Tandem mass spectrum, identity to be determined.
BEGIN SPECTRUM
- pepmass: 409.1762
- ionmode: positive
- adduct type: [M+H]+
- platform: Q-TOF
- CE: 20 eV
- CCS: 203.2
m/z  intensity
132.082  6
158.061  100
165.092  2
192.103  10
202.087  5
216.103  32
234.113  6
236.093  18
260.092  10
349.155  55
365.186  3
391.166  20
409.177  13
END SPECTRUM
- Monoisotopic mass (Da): 408.1685
- Proposed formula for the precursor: C23H25N2O5+
- Annotated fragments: 391.166 C23H23N2O4+, 349.155 C21H21N2O3+, 260.092 C14H14NO4+, 236.093 C12H14NO4+, 234.113 C13H16NO3+, 216.103 C13H14NO2+, 192.103 C11H14NO2+, 158.061 C10H8NO+
- Calculated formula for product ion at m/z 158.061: C10H8NO+
- What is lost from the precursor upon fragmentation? H2O (water) to 391.166, C2H4O2 (acetic acid) to 349.155
- Determine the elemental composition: C23H24N2O5
- Unsaturation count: 13
- Substructures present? carboxylic acid; amide; methoxy; benzene ring; indole
- Structure, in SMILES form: c12ccccc1n(C)c(C(=O)N1CCc3cc(OC)c(OC)cc3C1CC(=O)O)c2
